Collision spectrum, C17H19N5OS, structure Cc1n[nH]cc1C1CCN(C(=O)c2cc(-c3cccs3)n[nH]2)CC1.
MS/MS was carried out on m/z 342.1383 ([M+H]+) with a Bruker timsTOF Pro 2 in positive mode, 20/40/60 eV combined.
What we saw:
342.139(100)
260.086(4)
177.013(96)
166.135(14)
149.018(2)
122.007(16)
121.012(22)
97.011(9)
84.082(3)
77.040(3)
CCS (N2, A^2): 188.3
